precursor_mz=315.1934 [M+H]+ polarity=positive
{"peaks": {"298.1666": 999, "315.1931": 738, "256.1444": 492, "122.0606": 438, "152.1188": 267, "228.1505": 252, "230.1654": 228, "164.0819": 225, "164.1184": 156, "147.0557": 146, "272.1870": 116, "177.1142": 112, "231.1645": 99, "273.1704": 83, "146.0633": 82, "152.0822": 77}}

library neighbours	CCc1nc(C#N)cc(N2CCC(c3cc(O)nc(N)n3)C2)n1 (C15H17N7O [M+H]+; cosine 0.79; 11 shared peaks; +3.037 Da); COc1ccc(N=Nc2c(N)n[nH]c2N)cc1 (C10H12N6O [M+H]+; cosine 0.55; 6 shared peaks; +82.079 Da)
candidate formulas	C8H24ClFN10 (+1.0 ppm), C16H22N6O (+2.0 ppm), C16H30N2S2 (+3.4 ppm), C18H28F2S (-5.9 ppm), C11H22F4N6 (+6.1 ppm); 23 CHNOPSFCl formulas within 10 ppm
formula	C16H22N6O
fragments	298.1666 C16H20N5O+, 164.0819 C8H10N3O+, 152.1188 C8H14N3+
smiles	c1(C2CCN(c3cc(CC)nc(CC)n3)C2)cc(O)nc(N)n1
name	2-amino-6-[1-(2,6-diethylpyrimidin-4-yl)pyrrolidin-3-yl]pyrimidin-4-ol
instrument	Bruker timsTOF Pro 2
collision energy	40 eV
ccs	181.1
